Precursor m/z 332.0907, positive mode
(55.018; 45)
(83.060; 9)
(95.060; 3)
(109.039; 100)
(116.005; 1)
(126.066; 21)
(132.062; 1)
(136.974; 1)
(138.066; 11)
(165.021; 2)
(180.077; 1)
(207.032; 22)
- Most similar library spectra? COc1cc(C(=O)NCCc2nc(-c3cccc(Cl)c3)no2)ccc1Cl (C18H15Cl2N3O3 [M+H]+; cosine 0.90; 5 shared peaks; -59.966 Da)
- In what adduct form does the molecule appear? [M+H]+
- Formula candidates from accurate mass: C15H14ClN5O2 (-0.5 ppm), C15H13F4NO3 (+0.8 ppm), C12H18Cl2F3N3 (+1.3 ppm); 37 CHNOPSFCl formulas within 5 ppm
- Give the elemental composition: C15H14ClN5O2
- Fragment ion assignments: 207.032 C10H8ClN2O+, 138.066 C6H8N3O+, 126.066 C5H8N3O+, 109.039 C5H5N2O+, 83.060 C4H7N2+, 55.018 C3H3O+
- Structure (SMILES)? Cn1nccc1C(=O)NCCc1nc(-c2cccc(Cl)c2)no1
- Instrument: Orbitrap ID-X
- Which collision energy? NCE 30%
